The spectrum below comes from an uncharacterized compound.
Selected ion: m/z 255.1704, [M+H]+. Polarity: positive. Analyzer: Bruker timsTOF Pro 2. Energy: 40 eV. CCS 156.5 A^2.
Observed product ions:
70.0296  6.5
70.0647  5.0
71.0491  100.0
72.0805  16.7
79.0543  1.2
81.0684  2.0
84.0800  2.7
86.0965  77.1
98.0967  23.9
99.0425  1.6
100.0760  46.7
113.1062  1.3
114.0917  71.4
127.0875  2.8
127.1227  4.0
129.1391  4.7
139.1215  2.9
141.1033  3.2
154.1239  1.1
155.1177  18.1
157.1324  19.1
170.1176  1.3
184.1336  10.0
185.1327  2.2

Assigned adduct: [M+H]+. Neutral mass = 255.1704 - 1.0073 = 254.1631 Da.
Searched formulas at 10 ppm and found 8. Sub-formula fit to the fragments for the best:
C13H22N2O3 +0.3 ppm, 98%
C7H23N6O2P +4.4 ppm, 94%
C11H19FN6 -9.4 ppm, 93%
Note: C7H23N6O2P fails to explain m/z 154.1239, but C13H22N2O3 accounts for it as C9H16NO+.
Formula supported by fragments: C13H22N2O3, +0.3 ppm, RDBE 4.
Subformula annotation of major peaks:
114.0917 C6H12NO+, loss of C7H11NO2
100.0760 C5H10NO+, loss of C8H13NO2
98.0967 C6H12N+, loss of C7H11NO3
86.0965 C5H12N+, loss of C8H11NO3
71.0491 C4H7O+, loss of C9H16N2O2
Explained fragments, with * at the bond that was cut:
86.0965 *C(C)C(C)N(*)C
71.0491 *C1CCCO1
What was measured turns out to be CC1C(C)N(C(=O)C2CCCO2)C(C)C(=O)N1C, i.e. C13H22N2O3.
